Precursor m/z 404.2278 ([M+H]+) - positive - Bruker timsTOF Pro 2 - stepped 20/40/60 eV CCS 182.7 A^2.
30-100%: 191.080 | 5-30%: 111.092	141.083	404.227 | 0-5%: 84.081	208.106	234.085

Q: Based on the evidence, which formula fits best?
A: C18H28F3N5O2
Q: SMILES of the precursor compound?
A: Cc1nn(C)c(C)c1C(NC(=O)NC1CCN(C(=O)C(C)C)CC1)C(F)(F)F
Q: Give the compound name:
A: 1-[1-(2-methylpropanoyl)piperidin-4-yl]-3-[2,2,2-trifluoro-1-(1,3,5-trimethyl-1H-pyrazol-4-yl)ethyl]urea
